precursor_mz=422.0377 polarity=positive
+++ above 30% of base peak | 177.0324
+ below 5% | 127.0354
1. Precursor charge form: [M+H]+
2. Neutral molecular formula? C17H16BrF4NO2
3. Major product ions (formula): 177.0324 C8H5F4+
4. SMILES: OCCNCc1cc(Br)ccc1OCc1ccc(F)c(C(F)(F)F)c1
5. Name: USP25/28 inhibitor AZ1
6. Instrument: Orbitrap ID-X
7. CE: NCE 60%
